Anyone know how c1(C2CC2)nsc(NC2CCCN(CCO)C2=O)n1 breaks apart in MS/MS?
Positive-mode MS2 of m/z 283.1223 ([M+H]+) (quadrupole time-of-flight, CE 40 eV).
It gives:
[70.0658,7] [96.0809,4] [100.0221,16] [112.0762,18] [114.0918,100] [115.0328,4] [117.0487,5] [124.0764,18] [125.0838,7] [127.0331,9] [139.0872,8] [142.0869,4] [143.0947,16] [156.0482,12] [156.1137,6] [167.0821,8] [188.0860,5] [194.0754,19] [265.1119,7]
